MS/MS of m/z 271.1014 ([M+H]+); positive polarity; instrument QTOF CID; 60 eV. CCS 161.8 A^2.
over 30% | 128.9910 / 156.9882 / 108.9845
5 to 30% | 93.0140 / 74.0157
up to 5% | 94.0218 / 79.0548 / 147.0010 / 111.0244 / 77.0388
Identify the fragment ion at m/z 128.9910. C6H3ClF+. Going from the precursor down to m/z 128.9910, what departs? C7H14N2O. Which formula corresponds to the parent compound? C13H16ClFN2O. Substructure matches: amide, primary amine, benzene ring, piperidine, aryl fluoride, aryl chloride. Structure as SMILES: CC1C(N)CCCN1C(=O)c1ccc(Cl)cc1F.
